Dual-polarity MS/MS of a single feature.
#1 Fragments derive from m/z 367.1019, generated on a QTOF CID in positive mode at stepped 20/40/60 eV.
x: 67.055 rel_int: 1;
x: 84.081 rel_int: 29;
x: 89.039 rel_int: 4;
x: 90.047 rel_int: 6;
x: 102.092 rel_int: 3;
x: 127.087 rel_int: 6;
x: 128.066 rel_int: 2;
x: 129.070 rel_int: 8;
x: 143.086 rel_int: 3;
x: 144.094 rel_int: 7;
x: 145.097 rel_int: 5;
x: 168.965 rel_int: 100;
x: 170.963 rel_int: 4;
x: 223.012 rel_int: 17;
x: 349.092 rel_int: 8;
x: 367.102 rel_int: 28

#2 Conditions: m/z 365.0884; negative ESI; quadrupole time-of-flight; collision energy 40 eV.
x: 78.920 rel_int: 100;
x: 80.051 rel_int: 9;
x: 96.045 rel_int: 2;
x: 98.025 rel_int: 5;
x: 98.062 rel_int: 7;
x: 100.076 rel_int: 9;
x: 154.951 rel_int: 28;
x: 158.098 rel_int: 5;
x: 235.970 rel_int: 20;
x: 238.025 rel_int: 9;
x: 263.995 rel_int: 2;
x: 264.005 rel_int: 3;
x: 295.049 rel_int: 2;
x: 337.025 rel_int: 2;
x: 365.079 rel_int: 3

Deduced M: 366.0946 from 367.1019 as [M+H]+; 366.0957 from 365.0884 as [M-H]-.
What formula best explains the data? C17H23BrN2O2. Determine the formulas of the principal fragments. from the [M-H]- precursor, 238.025 C11H13BrN-; 154.951 C6H4Br-; 100.076 C5H10NO-; 80.051 C5H6N-; 78.920 Br-. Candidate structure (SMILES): CC1(O)CCN(C(=O)NC(c2ccc(Br)cc2)C2CCC2)C1.
